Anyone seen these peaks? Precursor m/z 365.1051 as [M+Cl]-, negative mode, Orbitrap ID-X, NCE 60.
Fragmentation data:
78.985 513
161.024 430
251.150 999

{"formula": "C13H22N4O4S", "smiles": "CN(CC(=O)Nc1cnn(CC2CCOCC2)c1)S(C)(=O)=O"}
